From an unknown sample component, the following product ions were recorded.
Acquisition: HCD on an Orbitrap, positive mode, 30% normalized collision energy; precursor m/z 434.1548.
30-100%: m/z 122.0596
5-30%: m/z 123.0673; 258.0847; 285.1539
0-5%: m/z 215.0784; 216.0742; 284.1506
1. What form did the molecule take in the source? [M+H]+
2. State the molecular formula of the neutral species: C19H18F3N7O2
3. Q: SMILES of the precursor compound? C(F)(F)(F)c1ccc(N2CCN(C(=O)c3nnn(-c4ccc(OC)cc4)n3)CC2)nc1
